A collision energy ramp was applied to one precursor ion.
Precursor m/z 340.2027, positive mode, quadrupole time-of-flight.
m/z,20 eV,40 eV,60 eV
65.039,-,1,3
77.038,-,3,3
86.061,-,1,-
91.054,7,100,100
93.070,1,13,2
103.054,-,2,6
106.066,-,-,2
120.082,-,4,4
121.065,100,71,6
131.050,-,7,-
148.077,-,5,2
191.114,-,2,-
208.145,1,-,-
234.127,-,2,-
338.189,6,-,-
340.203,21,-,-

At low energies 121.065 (C8H9O+) dominates the spectrum; 91.054 (C7H7+) does so at high energies.
{"adduct": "[M+H]+", "fragments": "121.065 C8H9O+; 93.070 C7H9+; 91.054 C7H7+", "formula": "C20H25N3O2", "smiles": "CCN1C(=O)CC(CNCc2ccccc2OC)C1c1cccnc1"}
